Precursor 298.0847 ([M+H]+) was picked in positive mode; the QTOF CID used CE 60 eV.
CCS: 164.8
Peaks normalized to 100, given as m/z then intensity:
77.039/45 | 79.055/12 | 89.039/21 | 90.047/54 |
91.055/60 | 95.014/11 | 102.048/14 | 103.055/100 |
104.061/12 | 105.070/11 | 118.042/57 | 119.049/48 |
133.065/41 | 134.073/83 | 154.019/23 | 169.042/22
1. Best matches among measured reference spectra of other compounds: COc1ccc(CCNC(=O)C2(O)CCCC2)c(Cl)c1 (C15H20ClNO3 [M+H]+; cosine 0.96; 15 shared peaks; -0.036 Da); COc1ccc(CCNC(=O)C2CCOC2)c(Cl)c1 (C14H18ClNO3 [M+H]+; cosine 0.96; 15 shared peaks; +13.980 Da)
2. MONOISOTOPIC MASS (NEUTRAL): 297.0768
3. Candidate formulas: C11H17ClFNO5 (-1.7 ppm), C14H16ClNO4 (+2.1 ppm), C16H7N7 (+3.8 ppm), C8H16F4NO4P (+7.1 ppm); 46 CHNOPSFCl formulas within 10 ppm
4. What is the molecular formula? C14H16ClNO4
5. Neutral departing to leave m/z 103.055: C6H10ClNO4
6. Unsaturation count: 7
7. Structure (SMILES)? COc1ccc(CCNC(=O)C2(C(=O)O)CC2)c(Cl)c1
